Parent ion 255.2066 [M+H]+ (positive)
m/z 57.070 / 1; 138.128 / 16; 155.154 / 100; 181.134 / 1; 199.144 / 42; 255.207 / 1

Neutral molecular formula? C14H26N2O2. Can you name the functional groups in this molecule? secondary amine; carbamate; piperidine. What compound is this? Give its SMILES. CC(C)(C)OC(=O)N1CCCCC12CCCNC2. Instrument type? Orbitrap ID-X. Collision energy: NCE 30.
